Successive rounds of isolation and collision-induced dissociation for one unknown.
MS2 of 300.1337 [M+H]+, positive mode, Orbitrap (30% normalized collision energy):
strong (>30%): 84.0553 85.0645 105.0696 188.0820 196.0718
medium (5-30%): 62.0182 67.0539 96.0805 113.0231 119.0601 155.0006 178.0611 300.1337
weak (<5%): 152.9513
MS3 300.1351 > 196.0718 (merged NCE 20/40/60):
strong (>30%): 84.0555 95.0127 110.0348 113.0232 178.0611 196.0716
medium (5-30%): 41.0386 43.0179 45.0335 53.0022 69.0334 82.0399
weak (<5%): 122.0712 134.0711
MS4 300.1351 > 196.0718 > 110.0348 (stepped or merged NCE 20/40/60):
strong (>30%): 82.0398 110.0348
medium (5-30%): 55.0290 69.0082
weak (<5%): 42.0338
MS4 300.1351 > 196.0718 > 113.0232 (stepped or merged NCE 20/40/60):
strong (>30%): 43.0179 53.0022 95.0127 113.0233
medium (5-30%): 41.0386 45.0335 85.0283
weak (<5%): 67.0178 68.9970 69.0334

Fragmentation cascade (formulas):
C16H18N3O3+ -(C8H8)-> C8H10N3O3+ -(C4H6O2)-> C4H4N3O+
C16H18N3O3+ -(C8H8)-> C8H10N3O3+ -(C3H5N3)-> C5H5O3+
formula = C16H17N3O3
smiles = n1c(NC(=O)C2(C(=O)O)CC2)ccn1C(C)c1ccccc1
